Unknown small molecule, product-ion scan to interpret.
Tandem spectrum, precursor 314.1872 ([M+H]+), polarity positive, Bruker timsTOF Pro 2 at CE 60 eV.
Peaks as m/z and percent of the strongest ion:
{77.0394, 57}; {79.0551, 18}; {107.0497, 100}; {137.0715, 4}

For [M+H]+ the neutral molecule weighs 314.1872 - 1.0073 = 313.1799.
Elemental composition C18H23N3O2 (+2.9 ppm, RDBE 9), picked from 26 formulas within 10 ppm.
With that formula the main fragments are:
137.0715 C7H9N2O+, loss of C11H15NO
107.0497 C7H7O+, loss of C11H17N3O
79.0551 C6H7+, loss of C12H17N3O2
77.0394 C6H5+, loss of C12H19N3O2; phenyl
Hit: 3-{[3-(propan-2-yloxy)phenyl]methyl}-3H,4H,5H,6H,7H,8H,9H-pyrimido[4,5-d]azepin-4-one, C18H23N3O2, CC(C)Oc1cccc(Cn2cnc3c(c2=O)CCNCC3)c1
